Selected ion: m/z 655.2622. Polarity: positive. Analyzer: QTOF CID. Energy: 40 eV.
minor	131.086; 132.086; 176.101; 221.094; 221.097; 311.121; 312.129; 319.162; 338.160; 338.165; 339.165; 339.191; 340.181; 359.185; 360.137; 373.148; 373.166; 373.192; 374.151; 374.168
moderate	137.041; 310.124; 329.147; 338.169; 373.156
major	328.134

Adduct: [2M+H]+
Formula: C19H18FNO3
Fragments: 328.134 C19H19FNO3+; 310.124 C19H17FNO2+; 131.086 C10H11+
Smiles: Cc1c(F)cccc1C(=O)N1CC(C(=O)O)C(c2ccccc2)C1
